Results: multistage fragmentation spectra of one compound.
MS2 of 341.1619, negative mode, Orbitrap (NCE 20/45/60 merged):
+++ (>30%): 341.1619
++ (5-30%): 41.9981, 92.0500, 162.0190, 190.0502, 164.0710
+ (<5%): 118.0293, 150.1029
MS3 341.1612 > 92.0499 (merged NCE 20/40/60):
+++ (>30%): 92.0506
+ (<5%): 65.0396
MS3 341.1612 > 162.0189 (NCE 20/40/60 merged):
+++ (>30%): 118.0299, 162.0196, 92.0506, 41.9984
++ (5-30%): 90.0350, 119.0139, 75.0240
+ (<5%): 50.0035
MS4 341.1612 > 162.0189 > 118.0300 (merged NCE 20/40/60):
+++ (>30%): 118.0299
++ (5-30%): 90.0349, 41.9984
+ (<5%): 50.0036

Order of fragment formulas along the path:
C18H21N4O3- -(C12H15N3O3)-> C6H6N-
C18H21N4O3- -(C10H17N3)-> C8H4NO3- -(CO2)-> C7H4NO-
{"adduct": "[M-H]-", "formula": "C18H22N4O3", "smiles": "CCOC(=O)c1ccc(NC(=O)N2CCC(c3cnn(C)c3)C2)cc1"}
